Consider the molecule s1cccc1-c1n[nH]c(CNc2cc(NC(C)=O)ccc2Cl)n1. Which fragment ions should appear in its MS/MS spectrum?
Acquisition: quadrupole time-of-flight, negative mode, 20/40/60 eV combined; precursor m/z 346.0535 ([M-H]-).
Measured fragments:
- dominant (over 30%): 141.022, 183.033, 346.054
- intermediate (5 to 30%): 105.046, 268.067, 304.044, 310.077
- minor (up to 5%): 150.013
